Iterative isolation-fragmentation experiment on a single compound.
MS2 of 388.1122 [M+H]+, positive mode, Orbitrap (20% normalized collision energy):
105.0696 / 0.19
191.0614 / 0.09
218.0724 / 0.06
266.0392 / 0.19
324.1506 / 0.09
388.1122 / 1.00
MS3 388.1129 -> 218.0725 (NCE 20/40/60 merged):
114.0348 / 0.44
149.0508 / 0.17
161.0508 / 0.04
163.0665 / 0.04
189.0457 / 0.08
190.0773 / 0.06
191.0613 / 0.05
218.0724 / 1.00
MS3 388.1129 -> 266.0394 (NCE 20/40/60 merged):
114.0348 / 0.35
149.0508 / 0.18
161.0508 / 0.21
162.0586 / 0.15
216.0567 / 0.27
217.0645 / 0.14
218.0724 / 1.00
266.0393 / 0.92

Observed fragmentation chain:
C19H19FN3O3S+ -(C8H10O2S)-> C11H9FN3O+
C19H19FN3O3S+ -(C8H10O)-> C11H9FN3O2S+
Formula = C19H18FN3O3S
Smiles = C1c2c(nc3ccc(F)cn3c2=O)CCN1S(=O)(=O)Cc1cccc(C)c1
